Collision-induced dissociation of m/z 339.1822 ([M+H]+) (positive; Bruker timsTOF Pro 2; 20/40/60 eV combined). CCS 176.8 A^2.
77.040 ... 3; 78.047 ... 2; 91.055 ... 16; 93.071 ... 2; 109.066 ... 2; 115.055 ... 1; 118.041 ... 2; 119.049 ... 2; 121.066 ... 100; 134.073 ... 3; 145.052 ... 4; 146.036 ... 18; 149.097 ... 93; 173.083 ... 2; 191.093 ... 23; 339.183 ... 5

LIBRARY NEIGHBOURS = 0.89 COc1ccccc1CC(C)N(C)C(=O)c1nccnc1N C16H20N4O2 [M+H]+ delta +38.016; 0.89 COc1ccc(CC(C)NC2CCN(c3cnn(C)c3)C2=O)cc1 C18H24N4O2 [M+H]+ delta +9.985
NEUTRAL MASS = 338.1743
FORMULA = C19H22N4O2
FRAGMENTS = 191.093 C9H11N4O+; 149.097 C10H13O+; 146.036 C7H4N3O+; 121.066 C8H9O+; 91.055 C7H7+
DIAGNOSTIC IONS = 121.066 = methoxybenzyl; 91.055 = benzyl/tropylium; 77.040 = phenyl
SMILES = CCN(C(=O)c1cn2cccnc2n1)C(C)Cc1ccc(OC)cc1
